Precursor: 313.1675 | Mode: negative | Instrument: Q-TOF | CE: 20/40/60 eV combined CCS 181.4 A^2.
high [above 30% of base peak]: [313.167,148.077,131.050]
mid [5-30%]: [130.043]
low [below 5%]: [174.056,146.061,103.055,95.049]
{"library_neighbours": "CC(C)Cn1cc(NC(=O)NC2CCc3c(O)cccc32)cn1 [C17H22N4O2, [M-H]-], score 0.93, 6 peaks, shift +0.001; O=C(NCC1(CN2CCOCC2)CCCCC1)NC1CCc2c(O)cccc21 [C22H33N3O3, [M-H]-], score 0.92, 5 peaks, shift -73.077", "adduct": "[M-H]-", "candidate_formulas": "C12H25F3N4S (-1.4 ppm), C17H22N4O2 (+1.6 ppm), C12H22F4N4O (+5.7 ppm); 28 CHNOPSFCl formulas within 10 ppm", "formula": "C17H22N4O2", "precursor_ion": "C17H21N4O2-", "rdbe": "9", "smiles": "Cc1cc(NC(=O)NC2CCc3c(O)cccc32)nn1C(C)C"}
